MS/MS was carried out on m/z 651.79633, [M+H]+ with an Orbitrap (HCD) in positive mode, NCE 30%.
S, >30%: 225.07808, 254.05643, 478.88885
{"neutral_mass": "650.7901", "formula": "C15H12I3NO4", "fragments": "478.88885 C14H11I2NO2+", "rdbe": "9", "class": "Amino acids, peptides, and analogues", "smiles": "NC(Cc1cc(I)c(Oc2ccc(O)c(I)c2)c(I)c1)C(=O)O", "name": "liothyronine"}
